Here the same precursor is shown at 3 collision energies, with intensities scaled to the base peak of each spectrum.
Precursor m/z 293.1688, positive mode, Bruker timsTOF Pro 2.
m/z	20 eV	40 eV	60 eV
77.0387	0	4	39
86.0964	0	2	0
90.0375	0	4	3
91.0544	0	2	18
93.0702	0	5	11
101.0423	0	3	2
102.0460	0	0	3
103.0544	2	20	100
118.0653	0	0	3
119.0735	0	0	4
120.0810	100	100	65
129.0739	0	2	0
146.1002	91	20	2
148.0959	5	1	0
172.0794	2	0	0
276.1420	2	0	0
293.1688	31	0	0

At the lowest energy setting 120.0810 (C8H10N+) is the base peak; at the highest, 103.0544 (C8H7+) is.
adduct: [M+H]+
fragments: 146.1002 C7H16NS+, 120.0810 C8H10N+, 103.0544 C8H7+, 93.0702 C7H9+, 91.0544 C7H7+, 77.0387 C6H5+
formula: C16H24N2OS
smiles: CC(C)C1CN(C(=O)C(N)Cc2ccccc2)CCS1
